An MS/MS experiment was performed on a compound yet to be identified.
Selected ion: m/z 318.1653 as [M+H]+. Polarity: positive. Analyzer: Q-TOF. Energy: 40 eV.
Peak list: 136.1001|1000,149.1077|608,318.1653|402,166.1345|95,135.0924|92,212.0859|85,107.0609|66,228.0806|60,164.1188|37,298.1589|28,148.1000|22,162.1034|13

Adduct [M+H]+ -> M = 318.1653 - 1.0073 = 317.1580 Da
formula_candidates=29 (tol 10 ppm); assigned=C14H24FN3O2S; error=+2.2 ppm; rdbe=4
Identify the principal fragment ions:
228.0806 C9H14N3O2S+, loss of C5H11F
164.1188 C9H14N3+, loss of C5H11FO2S
149.1077 C9H13N2+, loss of C5H12FNO2S
107.0609 C6H7N2+, loss of C8H18FNO2S
Rough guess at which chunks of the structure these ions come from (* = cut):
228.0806 *S(=O)(=O)NCCc1cn2c(n1)CCCC2
164.1188 *NCCc1cn2c(n1)CCCC2
149.1077 *CCc1cn2c(n1)CCCC2
The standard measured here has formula C14H24FN3O2S and structure CC(C)(CF)CS(=O)(=O)NCCc1cn2c(n1)CCCC2.
